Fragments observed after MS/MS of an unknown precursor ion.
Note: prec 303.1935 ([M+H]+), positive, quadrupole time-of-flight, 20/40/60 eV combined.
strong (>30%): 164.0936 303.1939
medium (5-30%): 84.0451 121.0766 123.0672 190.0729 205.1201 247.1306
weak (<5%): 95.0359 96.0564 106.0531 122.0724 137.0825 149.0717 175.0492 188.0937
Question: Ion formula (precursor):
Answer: C15H23N6O+
Question: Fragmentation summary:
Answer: 247.1306 C11H15N6O+; 205.1201 C9H13N6+; 190.0729 C8H8N5O+; 164.0936 C7H10N5+; 84.0451 C4H6NO+
Question: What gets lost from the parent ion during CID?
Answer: C4H8 (butene) to 247.1306
Question: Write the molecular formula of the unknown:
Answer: C15H22N6O
Question: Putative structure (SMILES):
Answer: C1C(Nc2cc(CC)nc3ncnn23)CC(=O)N1C(C)(C)C
